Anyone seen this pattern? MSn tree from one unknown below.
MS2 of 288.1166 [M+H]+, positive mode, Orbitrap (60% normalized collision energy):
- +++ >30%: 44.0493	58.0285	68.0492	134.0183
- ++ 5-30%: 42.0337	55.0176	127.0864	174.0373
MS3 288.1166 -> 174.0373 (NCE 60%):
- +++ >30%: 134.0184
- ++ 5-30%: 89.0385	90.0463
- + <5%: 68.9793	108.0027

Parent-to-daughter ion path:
C15H18N3OS+ -(C5H10N2O)-> C10H8NS+
What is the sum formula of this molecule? C15H17N3OS
Report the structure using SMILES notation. CNC(=O)C1CN(Cc2nc(-c3ccccc3)cs2)C1
